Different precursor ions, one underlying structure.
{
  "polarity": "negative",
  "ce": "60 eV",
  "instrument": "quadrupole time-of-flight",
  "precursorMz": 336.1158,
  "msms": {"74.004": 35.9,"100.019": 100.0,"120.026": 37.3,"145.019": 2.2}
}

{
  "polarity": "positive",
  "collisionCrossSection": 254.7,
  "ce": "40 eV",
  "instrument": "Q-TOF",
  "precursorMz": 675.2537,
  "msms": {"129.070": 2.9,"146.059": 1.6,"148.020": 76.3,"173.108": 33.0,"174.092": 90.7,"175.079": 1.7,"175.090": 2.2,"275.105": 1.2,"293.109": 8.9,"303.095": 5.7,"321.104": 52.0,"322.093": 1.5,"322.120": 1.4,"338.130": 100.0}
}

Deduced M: 337.1231 from 336.1158 as [M-H]-; 337.1232 from 675.2537 as [2M+H]+.
- Molecular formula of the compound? C19H16FN3O2
- Product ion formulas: from the [M-H]- precursor, 120.026 C7H3FN-, 100.019 C7H2N-
- What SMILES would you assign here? N#Cc1cc(C(=O)NC2CCC(=O)NC2c2ccccc2)ccc1F
